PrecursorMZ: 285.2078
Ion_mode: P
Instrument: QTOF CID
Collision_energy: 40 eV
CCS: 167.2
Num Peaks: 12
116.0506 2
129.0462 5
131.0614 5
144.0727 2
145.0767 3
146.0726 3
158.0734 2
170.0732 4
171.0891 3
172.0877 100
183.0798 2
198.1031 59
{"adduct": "[M+H]+", "formula": "C17H24N4", "smiles": "CCC(C)CN1CCN(c2nncc3ccccc23)CC1"}
